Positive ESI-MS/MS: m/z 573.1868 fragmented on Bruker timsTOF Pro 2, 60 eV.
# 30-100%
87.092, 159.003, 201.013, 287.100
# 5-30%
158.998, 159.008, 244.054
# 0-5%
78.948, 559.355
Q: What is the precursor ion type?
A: [2M+H]+
Q: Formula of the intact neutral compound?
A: C13H16ClFN2O2
Q: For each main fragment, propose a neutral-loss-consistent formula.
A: 244.054 C11H12ClFNO2+, 87.092 C4H11N2+
Q: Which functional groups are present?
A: amide, secondary amine, benzene ring, piperazine, aryl fluoride, aryl chloride
Q: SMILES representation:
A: O=C(CCOc1ccc(F)cc1Cl)N1CCNCC1
